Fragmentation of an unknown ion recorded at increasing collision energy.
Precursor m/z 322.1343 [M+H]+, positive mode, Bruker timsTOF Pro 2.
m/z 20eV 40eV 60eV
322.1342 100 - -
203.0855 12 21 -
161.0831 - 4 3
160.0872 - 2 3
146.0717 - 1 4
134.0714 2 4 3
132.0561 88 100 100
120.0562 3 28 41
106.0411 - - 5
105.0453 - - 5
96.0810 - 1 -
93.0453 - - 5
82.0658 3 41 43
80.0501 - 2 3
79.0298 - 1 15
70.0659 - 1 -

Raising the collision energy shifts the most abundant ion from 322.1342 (C14H20N5O2S+) to 132.0561 (C7H6N3+).
1. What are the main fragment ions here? 203.0855 C8H15N2O2S+; 132.0561 C7H6N3+; 120.0562 C6H6N3+; 82.0658 C5H8N+
2. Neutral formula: C14H19N5O2S
3. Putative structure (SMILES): O=S(=O)(NC1CC1)C1CCN(Cc2cnc3cnccn23)C1
